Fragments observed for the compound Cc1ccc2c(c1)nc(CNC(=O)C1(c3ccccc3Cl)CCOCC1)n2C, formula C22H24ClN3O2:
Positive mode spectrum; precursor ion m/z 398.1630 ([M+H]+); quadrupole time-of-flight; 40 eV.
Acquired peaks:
m/z 115.055=2 [C9H7+] 125.016=53 [C7H6Cl+] 129.071=4 [C10H9+] 130.078=7 [C10H10+] 138.995=3 139.032=16 [C8H8Cl+] 141.071=5 [C11H9+] 142.078=13 [C11H10+] 147.092=2 [C9H11N2+] 151.032=27 [C9H8Cl+] 159.092=100 [C10H11N2+] 165.047=23 [C10H10Cl+] 176.119=4 [C10H14N3+] 177.047=19 [C11H10Cl+] 195.058=25 [C11H12ClO+] 398.163=11 [C22H25ClN3O2+]
Collision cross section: 193.2
